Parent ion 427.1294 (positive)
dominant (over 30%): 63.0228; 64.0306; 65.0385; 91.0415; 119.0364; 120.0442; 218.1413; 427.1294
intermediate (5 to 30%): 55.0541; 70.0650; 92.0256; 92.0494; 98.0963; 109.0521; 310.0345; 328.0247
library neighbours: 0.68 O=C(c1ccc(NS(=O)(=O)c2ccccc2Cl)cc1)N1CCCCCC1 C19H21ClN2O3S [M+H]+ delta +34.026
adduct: [M+H]+
formula: C20H21F3N2O3S
fragments: 218.1413 C13H18N2O+, 91.0415 C6H5N+, 64.0306 C5H4+
smiles: O=C(c1ccc(NS(=O)(=O)c2cccc(C(F)(F)F)c2)cc1)N1CCCCCC1
instrument: Orbitrap ID-X, MSn scans merged into one pseudo-MS2
collision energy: merged NCE 20/40/45/60
